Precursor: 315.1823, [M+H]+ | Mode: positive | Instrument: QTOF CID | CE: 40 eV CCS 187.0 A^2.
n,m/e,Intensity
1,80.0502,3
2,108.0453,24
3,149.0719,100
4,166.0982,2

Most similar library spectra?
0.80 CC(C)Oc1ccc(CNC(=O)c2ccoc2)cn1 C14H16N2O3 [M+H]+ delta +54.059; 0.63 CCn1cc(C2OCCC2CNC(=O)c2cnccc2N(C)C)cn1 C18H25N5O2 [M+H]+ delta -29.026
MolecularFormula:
C17H22N4O2
Please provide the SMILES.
CC(C)Oc1ccc(CNC(=O)c2cc(C3CC3)n(C)n2)cn1
